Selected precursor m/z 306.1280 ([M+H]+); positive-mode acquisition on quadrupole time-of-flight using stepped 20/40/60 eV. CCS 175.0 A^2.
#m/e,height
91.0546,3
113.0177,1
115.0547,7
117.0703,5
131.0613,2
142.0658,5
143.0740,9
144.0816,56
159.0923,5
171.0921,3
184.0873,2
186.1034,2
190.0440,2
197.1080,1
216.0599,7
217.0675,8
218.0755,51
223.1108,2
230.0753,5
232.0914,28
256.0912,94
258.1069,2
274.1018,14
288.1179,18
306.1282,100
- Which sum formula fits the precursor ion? C15H20N3O2S+
- Identify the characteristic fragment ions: 91.0546 = benzyl/tropylium
- Based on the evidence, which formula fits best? C15H19N3O2S
- Equivalents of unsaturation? 8
- SMILES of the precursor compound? c12ccc(-c3nc(SCC(O)COC)n[nH]3)cc1CCC2
